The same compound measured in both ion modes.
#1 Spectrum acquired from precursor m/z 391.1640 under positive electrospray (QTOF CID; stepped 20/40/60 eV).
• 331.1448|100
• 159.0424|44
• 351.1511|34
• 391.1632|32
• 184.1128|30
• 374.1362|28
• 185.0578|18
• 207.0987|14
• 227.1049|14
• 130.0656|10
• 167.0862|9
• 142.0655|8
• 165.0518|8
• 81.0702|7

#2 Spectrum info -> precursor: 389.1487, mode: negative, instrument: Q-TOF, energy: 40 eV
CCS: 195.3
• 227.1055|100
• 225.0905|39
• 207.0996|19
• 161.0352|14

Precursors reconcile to 390.1567 from 391.1640 as [M+H]+; 390.1560 from 389.1487 as [M-H]-.
1. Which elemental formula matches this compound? C21H21F3N2O2
2. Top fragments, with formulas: from the [M+H]+ precursor, 374.1362 C21H19F3NO2+; 351.1511 C21H20FN2O2+; 331.1448 C21H19N2O2+; 185.0578 C10H8F3+; 159.0424 C8H6F3+
3. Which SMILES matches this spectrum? NC(=O)c1cccc(NC(=O)C2(c3cccc(C(F)(F)F)c3)CCCCC2)c1
